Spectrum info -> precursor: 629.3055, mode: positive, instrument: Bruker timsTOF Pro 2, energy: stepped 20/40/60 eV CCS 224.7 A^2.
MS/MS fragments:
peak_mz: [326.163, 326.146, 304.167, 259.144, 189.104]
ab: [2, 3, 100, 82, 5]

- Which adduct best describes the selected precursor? [2M+Na]+
- Exact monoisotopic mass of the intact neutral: 303.1583
- Which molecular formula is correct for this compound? C16H21N3O3
- Precursor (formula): C32H42N6NaO6+
- Can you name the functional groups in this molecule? amide, tertiary amine, benzene ring, morpholine
- Any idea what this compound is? 2-[2-(morpholin-4-yl)-2-oxoethyl]-1,2,3,4-tetrahydroisoquinoline-1-carboxamide
- Which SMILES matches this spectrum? NC(=O)C1c2ccccc2CCN1CC(=O)N1CCOCC1
